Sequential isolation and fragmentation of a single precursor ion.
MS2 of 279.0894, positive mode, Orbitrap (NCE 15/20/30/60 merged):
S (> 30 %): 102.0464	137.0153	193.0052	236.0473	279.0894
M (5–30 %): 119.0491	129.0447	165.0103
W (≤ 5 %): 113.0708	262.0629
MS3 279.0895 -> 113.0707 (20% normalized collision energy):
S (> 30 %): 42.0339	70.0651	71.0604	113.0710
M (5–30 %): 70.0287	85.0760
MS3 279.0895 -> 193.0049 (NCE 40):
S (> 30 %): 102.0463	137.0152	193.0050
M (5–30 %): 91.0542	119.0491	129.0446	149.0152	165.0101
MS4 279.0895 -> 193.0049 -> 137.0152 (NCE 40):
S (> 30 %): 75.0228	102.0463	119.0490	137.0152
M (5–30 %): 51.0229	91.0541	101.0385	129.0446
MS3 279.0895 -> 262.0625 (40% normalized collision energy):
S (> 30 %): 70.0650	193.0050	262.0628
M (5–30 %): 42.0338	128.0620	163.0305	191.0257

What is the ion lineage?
C14H16ClN2O2+ -(C9H7ClO)-> C5H9N2O+
C14H16ClN2O2+ -(C4H10N2)-> C10H6ClO2+ -(C2O2)-> C8H6Cl+
C14H16ClN2O2+ -(H3N)-> C14H13ClNO2+
adduct	[M+H]+
formula	C14H15ClN2O2
smiles	Cc1c(C(=O)N2CCNCC2)oc2c(Cl)cccc12
